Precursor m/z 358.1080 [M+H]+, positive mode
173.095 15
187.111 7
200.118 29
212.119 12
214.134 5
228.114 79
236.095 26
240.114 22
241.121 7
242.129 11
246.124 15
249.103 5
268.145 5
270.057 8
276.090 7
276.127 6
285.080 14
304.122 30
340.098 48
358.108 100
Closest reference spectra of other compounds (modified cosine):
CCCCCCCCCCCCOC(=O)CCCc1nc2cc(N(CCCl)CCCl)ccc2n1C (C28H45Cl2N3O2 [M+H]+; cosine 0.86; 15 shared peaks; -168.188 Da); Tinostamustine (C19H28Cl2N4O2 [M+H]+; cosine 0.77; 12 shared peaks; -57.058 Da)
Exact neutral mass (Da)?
357.1011
What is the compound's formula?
C16H21Cl2N3O2
Interpreted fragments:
340.098 C16H20Cl2N3O+; 304.122 C16H19ClN3O+; 236.095 C12H15ClN3+; 228.114 C13H14N3O+; 200.118 C12H14N3+
Please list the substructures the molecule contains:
carboxylic acid, aniline nitrogen, benzene ring, imidazole
Molecular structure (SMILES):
Cn1c(CCCC(=O)O)nc2cc(N(CCCl)CCCl)ccc21
Which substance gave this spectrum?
Bendamustine
Which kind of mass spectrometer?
Orbitrap ID-X
Collision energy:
stepped or merged NCE 20/45/60
